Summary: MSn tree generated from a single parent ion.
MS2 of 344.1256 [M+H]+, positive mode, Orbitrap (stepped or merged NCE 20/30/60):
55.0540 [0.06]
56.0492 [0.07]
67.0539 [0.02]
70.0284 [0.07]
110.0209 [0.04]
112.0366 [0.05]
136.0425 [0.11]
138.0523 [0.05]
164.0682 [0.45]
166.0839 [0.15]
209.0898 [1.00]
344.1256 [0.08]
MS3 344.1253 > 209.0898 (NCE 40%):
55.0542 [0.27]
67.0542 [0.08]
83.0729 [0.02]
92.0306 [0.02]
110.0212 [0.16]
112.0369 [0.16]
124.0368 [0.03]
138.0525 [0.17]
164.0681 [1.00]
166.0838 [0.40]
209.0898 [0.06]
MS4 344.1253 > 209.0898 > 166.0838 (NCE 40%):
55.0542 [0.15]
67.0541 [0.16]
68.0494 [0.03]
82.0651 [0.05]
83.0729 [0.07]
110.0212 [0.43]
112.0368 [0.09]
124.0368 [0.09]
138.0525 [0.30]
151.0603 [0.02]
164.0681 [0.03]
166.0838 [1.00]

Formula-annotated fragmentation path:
C12H21F3N3O3S+ -(C4H9NO2S)-> C8H12F3N2O+ -(CHNO)-> C7H11F3N+
Top-ranked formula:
C12H20F3N3O3S
SMILES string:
O=C(NCC1CCN(CC(F)(F)F)C1)N1CCS(=O)(=O)CC1
